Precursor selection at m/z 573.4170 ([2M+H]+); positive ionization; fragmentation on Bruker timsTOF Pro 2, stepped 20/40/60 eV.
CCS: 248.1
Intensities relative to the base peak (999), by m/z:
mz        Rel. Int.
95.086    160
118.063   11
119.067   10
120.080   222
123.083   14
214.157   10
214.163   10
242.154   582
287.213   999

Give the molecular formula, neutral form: C18H26N2O. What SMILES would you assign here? CN(C)Cc1ccc(CNC(=O)C2CCC3CC3C2)cc1.
